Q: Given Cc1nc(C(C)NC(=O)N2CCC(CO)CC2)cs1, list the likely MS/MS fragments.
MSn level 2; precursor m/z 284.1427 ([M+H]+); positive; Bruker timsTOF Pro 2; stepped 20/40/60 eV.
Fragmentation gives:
85.0111:123 98.0968:22 116.1076:224 126.0378:999 142.0869:61 159.1133:53 169.0434:329 284.1443:79
Ion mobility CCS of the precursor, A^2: 166.5
